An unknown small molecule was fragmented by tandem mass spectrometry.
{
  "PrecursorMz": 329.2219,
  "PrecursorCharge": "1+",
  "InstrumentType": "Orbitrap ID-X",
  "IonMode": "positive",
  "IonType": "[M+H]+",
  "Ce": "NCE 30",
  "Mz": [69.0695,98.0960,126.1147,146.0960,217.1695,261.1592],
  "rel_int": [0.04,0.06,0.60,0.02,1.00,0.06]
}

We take [M+H]+, so the intact neutral weighs 329.2219 - 1.0073 = 328.2146 Da.
Candidates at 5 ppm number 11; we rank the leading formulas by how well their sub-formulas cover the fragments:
C20H28N2O2 -1.4 ppm, 100%
C10H26F2N8O2 -0.2 ppm, 99%
C11H30FN6O2P -1.7 ppm, 99%
C20H28N2O2 accounts for the largest share of fragment intensity and is selected (-1.4 ppm, RDBE 8).
Fragment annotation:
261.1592 C15H21N2O2+, loss of C5H8
217.1695 C14H21N2+, loss of C6H8O2
126.1147 C7H14N2+, loss of C13H15O2
98.0960 C6H12N+, loss of C14H17NO2
69.0695 C5H9+, loss of C15H20N2O2
The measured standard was cyclopentyl 2-benzyl-4-cyclopropylpiperazine-1-carboxylate (C20H28N2O2), SMILES c1cccc(CC2CN(C3CC3)CCN2C(=O)OC2CCCC2)c1.
